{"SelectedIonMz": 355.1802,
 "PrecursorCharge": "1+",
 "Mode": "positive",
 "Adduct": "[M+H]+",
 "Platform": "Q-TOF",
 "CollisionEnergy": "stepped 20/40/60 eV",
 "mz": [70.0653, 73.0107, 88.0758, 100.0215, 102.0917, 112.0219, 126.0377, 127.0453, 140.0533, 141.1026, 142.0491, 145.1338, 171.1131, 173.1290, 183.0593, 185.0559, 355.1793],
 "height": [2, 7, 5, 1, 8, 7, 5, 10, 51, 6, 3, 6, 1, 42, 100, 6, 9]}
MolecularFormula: C16H26N4O3S
Write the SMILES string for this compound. COCCN1CCCN(C(=O)NCC(C)c2ncc(C)s2)CC1=O
